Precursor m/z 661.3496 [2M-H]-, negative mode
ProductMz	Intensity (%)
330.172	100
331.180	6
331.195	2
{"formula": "C19H25NO4", "fragments": "330.172 C19H24NO4-", "instrument": "Bruker timsTOF Pro 2", "collision_energy": "20 eV", "ccs": "257.4"}
